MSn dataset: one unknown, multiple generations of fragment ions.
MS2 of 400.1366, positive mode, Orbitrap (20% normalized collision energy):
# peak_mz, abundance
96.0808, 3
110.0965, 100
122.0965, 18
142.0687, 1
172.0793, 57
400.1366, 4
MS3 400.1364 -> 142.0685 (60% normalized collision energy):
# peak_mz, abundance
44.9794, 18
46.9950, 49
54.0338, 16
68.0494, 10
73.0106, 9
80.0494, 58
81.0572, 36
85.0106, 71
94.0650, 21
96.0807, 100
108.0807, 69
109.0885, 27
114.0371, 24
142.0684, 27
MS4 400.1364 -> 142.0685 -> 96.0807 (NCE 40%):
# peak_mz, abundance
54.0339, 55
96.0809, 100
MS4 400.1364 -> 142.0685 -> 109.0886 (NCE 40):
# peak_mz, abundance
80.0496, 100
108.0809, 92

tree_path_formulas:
C17H26N3O4S2+ -(C10H14N2O4S)-> C7H12NS+ -(CH2S)-> C6H10N+
C17H26N3O4S2+ -(C10H14N2O4S)-> C7H12NS+ -(HS)-> C7H11N+
Ion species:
[M+H]+
So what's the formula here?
C17H25N3O4S2
What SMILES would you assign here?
CCNS(=O)(=O)c1ccc(C(=O)N=S2(=O)CCCC3(CCCN3)C2)cc1
